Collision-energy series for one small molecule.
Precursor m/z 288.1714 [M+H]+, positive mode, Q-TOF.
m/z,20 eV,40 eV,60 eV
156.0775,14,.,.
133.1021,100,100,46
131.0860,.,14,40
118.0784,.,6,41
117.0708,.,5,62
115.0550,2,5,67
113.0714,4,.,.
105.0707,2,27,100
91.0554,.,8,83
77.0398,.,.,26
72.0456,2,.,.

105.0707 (C8H9+) becomes the base peak at high energy, while 133.1021 (C10H13+) holds that role at low energy.
Fragment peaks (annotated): 156.0775 C6H10N3O2+; 133.1021 C10H13+; 131.0860 C10H11+; 118.0784 C9H10+; 117.0708 C9H9+; 115.0550 C9H7+; 105.0707 C8H9+; 91.0554 C7H7+
MolecularFormula: C16H21N3O2
Assigned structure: Cc1cc(C)cc(C(C)NC(=O)Nc2c(C)noc2C)c1
